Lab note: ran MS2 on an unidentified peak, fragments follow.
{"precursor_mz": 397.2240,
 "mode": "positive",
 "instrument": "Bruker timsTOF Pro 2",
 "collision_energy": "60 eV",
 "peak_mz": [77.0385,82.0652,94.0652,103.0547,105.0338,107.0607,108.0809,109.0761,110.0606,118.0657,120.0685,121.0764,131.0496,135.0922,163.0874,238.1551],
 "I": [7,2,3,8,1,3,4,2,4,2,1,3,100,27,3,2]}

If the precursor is [M+H]+, then M = 397.2240 - 1.0073 = 396.2167 Da.
Searched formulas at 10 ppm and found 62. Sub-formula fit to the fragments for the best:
C15H28N10OS -0.3 ppm, 100%
C19H29FN4O4 -1.4 ppm, 100%
C22H28N4O3 +1.5 ppm, 100%
Tied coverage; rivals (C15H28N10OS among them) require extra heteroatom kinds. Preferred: C22H28N4O3, +1.5 ppm, RDBE 11.
Peak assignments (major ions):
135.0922 C8H11N2+, loss of C14H18N2O3
131.0496 C9H7O+, loss of C13H22N4O2
110.0606 C6H8NO+, loss of C16H21N3O2
103.0547 C8H7+, loss of C14H22N4O3
77.0385 C6H5+, loss of C16H24N4O3; phenyl
Interpreted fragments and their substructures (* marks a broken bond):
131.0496 *Cc1cc2ccccc2o1
With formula C22H28N4O3, the structure that explains the spectrum is COCCN1C(=O)CC(CNCc2cc3ccccc3o2)C1c1cnn(C)c1C.
